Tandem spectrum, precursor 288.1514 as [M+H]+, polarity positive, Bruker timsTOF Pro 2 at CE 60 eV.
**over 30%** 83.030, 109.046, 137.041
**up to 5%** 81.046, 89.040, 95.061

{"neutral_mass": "287.1434", "precursor_ion": "C16H19FN3O+", "fragments": "137.041 C8H6FO+; 109.046 C7H6F+", "diagnostic_ions": "109.046 = fluorobenzyl", "formula": "C16H18FN3O", "rdbe": "9", "groups": "amide, benzene ring, piperidine, pyrazole, aryl fluoride", "smiles": "Cc1ccc(F)c(C(=O)N2CCC(c3cn[nH]c3)CC2)c1"}
